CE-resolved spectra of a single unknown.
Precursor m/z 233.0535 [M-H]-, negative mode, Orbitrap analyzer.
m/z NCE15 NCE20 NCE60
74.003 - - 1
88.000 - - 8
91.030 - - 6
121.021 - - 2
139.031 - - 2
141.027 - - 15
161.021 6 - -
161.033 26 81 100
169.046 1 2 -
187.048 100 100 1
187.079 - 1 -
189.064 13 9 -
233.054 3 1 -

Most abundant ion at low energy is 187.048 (C8H6F3N2-); at high energy it is 161.033 (C6H4F3N2-).
Question: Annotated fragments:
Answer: 189.064 C8H8F3N2-, 187.048 C8H6F3N2-, 161.033 C6H4F3N2-, 141.027 C6H3F2N2-
Question: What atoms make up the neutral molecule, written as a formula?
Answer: C9H9F3N2O2
Question: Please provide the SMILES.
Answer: O=C(O)C1CCCn2cc(C(F)(F)F)nc21
